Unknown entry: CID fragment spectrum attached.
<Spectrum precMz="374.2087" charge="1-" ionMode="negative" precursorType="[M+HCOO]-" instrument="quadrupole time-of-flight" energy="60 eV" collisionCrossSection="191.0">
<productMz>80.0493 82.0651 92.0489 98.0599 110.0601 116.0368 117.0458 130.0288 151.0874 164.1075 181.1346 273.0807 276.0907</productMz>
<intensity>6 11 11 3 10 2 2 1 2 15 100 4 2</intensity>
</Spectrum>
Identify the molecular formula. C19H27N3O2
In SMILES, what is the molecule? C(CC(=O)NC1(C(=O)NCC2CC2)CCCC1)Cc1ccccn1
